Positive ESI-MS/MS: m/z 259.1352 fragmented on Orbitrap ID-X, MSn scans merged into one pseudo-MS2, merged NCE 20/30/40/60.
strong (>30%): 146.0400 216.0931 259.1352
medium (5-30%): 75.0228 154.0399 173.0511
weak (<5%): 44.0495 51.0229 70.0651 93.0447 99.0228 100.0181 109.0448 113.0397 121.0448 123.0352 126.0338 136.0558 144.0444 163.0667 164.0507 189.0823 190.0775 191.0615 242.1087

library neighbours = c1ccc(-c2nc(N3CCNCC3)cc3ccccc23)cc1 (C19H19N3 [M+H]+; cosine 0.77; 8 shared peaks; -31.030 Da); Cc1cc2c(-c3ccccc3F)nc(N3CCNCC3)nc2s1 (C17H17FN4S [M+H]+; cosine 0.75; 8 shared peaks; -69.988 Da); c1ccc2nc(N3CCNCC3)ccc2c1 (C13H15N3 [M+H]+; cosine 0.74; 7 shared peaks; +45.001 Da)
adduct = [M+H]+
neutral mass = 258.1281
formula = C14H15FN4
groups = secondary amine; benzene ring; piperazine; aryl fluoride
smiles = Fc1ccc(-c2cncc(N3CCNCC3)n2)cc1
